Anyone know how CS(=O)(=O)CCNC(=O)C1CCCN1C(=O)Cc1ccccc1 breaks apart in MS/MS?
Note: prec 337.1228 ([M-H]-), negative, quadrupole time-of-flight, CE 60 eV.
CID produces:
strong (>30%): 93.0020 78.9864 63.9622 77.9779
medium (5-30%): 117.0353
weak (<5%): 113.0736 85.0420
CCS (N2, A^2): 180.3
